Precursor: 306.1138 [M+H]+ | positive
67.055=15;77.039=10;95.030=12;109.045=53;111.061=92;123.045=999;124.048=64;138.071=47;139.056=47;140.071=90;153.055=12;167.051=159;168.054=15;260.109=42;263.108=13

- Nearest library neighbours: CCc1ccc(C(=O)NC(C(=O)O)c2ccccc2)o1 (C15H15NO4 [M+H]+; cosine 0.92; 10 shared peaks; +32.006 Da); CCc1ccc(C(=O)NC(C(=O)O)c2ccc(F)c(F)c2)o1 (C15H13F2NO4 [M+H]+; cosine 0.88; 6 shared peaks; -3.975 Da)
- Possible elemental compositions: C16H16FNO4 (+0.6 ppm), C11H19F4NO2S (-2.4 ppm), C10H22Cl2FN3O2 (-2.6 ppm), C10H20N5O2PS (-3.3 ppm), C19H15NO3 (+4.4 ppm); 44 CHNOPSFCl formulas within 10 ppm
- Which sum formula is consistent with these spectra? C16H16FNO4
- Are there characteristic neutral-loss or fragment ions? 109.045 = fluorobenzyl
- Index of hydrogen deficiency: 9
- Write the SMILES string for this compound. Cc1cc(C)c(C(=O)NC(C(=O)O)c2ccc(F)c(C)c2)o1
- Proposed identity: 2-[(3,5-dimethylfuran-2-yl)formamido]-2-(4-fluoro-3-methylphenyl)acetic acid
- Which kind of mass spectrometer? Bruker timsTOF Pro 2
- Energy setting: stepped 20/40/60 eV
- Collision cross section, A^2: 244.0
